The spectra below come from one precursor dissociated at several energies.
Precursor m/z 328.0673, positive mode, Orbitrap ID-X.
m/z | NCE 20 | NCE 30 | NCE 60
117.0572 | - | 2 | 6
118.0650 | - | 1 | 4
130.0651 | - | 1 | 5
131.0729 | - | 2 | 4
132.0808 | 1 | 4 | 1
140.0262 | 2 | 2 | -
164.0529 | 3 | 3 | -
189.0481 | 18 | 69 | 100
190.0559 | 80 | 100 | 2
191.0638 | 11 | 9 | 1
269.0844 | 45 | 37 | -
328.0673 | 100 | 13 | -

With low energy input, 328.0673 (C17H15ClN3S+) is the prominent product ion; with high energy input, 189.0481 (C10H9N2S+) is.
PRECURSOR_TYPE: [M+H]+
Fragment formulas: 191.0638 C10H11N2S+, 190.0559 C10H10N2S+, 189.0481 C10H9N2S+
Candidate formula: C17H14ClN3S
Structure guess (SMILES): Cc1csc(=NN=Cc2ccccc2Cl)n1-c1ccccc1
